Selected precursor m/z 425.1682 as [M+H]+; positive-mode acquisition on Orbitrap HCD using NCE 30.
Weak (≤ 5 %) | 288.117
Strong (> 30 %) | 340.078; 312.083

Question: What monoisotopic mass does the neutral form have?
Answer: 424.1603
Question: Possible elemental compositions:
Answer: C17H29ClN2O8 (-0.8 ppm), C25H26FO3P (+1.3 ppm), C19H28N4O3S2 (+1.5 ppm), C15H32F3N2O2PS2 (+3.4 ppm); 97 CHNOPSFCl formulas within 5 ppm
Question: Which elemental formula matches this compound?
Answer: C19H28N4O3S2
Question: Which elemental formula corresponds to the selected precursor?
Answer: C19H29N4O3S2+
Question: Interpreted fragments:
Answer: 340.078 C14H18N3O3S2+, 312.083 C13H18N3O2S2+
Question: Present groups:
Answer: amide, sulfonamide, piperidine, thiazole
Question: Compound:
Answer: N-METHYL-5-(4-METHYL-1,3-THIAZOL-2-YL)-1-[2-OXO-2-(PIPERIDIN-1-YL)ETHYL]-N-PROPYL-1H-PYRROLE-3-SULFONAMIDE
Question: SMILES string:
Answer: CCCN(C)S(=O)(=O)c1cc(-c2nc(C)cs2)n(CC(=O)N2CCCCC2)c1
